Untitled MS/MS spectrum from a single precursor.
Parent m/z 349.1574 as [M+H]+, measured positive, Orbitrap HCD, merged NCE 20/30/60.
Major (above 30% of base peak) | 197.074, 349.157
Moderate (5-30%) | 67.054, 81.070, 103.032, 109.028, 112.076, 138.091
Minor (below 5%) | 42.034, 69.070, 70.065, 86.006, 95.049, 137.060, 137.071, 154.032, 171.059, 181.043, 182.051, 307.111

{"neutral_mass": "348.1508", "precursor_ion": "C18H25N2O3S+", "fragments": "307.111 C15H19N2O3S+, 197.074 C9H13N2OS+, 181.043 C8H9N2OS+, 154.032 C7H8NOS+, 137.060 C8H9O2+, 109.028 C6H5O2+, 81.070 C6H9+, 67.054 C5H7+", "neutral_losses": "C3H6 (propene) to 307.111", "formula": "C18H24N2O3S", "rdbe": "8", "groups": "thioether, benzene ring, pyrimidine", "smiles": "CCc1c(C)[nH]c(SCCOc2ccc(OC(C)C)cc2)nc1=O"}
